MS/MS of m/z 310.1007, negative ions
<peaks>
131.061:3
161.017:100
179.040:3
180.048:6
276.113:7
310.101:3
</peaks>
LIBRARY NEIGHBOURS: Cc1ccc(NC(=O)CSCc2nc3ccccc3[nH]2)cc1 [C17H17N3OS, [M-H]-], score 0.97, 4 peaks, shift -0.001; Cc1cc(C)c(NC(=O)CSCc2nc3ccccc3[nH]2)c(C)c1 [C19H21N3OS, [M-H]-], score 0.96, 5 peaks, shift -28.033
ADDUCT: [M-H]-
CANDIDATE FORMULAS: C18H18NO2P (+1.5 ppm), C16H19ClFNO2 (-2.8 ppm), C17H17N3OS (-4.0 ppm); 22 CHNOPSFCl formulas within 5 ppm
FORMULA: C17H17N3OS
SMILES: O=C(CSCc1nc2ccccc2[nH]1)NCc1ccccc1
INSTRUMENT: Orbitrap ID-X
COLLISION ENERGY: NCE 30
